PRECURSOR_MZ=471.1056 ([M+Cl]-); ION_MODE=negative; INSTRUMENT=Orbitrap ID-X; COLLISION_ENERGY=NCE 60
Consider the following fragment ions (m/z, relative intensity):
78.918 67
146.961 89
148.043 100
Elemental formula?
C21H29BrN2O3
Note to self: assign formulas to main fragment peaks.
78.918 Br-
Molecular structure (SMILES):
CC(C)CN1CC(C(=O)NCC2(c3ccc(Br)cc3)CCOCC2)CC1=O
